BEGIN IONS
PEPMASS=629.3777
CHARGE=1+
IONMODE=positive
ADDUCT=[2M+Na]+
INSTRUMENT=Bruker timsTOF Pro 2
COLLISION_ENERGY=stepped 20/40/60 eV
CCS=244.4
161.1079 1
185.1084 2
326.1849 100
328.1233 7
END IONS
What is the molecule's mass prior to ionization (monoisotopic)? 303.1947. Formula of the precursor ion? C34H50N6NaO4+. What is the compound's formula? C17H25N3O2. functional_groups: alcohol, aniline nitrogen, urea, benzene ring. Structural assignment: CN1CCN(C(=O)NC2CCC(O)CC2)Cc2ccccc21.
